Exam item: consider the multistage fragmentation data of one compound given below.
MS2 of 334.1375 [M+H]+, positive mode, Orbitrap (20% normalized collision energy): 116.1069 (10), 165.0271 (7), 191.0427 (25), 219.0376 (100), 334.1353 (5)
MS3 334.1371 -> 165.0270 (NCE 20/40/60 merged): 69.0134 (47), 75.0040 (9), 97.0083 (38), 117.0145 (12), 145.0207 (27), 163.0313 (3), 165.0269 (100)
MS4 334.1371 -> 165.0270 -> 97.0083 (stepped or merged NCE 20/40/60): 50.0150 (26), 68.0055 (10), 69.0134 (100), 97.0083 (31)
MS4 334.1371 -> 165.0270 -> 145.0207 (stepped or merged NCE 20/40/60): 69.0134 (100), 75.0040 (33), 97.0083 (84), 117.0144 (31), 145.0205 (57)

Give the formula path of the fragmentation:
C14H19F3N3O3+ -(C9H15NO2)-> C5H4F3N2O+ -(FH)-> C5H3F2N2O+
Question: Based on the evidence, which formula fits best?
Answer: C14H18F3N3O3
Question: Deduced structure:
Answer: CC(C(=O)NCC1CCOCC1)n1nc(C(F)(F)F)ccc1=O
